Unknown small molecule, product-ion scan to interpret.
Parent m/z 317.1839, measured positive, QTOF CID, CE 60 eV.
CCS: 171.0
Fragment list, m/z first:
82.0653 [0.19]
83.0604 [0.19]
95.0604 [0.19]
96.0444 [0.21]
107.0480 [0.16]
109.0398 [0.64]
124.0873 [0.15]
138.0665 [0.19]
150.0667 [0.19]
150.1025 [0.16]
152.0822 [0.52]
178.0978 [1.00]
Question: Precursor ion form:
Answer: [M+H]+
Question: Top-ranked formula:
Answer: C14H20N8O
Question: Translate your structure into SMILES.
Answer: COc1ccnc(N2CCN(Cc3nnnn3C3CC3)CC2)n1
